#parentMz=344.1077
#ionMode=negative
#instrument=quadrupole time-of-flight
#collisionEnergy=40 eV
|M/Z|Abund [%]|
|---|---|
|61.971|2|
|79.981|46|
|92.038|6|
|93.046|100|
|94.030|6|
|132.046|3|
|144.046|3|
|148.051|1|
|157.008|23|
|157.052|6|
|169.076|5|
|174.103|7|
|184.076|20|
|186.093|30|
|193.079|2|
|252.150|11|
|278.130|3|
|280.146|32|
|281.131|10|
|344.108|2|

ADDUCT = [M-H]-
PRECURSOR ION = C17H18N3O3S-
FRAGMENTS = 186.093 C12H12NO-; 157.008 C5H5N2O2S-; 93.046 C5H5N2-; 92.038 C5H4N2-; 79.981 H2NO2S-
FORMULA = C17H19N3O3S
GROUPS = amide, sulfonamide, benzene ring, pyridine, piperidine
SMILES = NS(=O)(=O)c1cc(C(=O)N2CCCCC2c2ccccc2)ccn1
